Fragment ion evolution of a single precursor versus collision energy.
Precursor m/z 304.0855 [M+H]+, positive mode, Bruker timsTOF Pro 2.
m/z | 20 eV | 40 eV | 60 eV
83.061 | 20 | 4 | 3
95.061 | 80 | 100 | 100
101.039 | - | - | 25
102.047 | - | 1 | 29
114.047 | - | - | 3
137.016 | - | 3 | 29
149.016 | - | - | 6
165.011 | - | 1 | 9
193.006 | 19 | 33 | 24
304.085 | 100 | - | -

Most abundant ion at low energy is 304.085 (C15H15ClN3O2+); at high energy it is 95.061 (C5H7N2+).
1. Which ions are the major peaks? 193.006 C10H6ClO2+; 137.016 C8H6Cl+; 102.047 C8H6+; 101.039 C8H5+; 95.061 C5H7N2+; 83.061 C4H7N2+
2. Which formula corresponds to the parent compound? C15H14ClN3O2
3. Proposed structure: Cc1c(C(=O)NCc2cnn(C)c2)oc2ccc(Cl)cc12
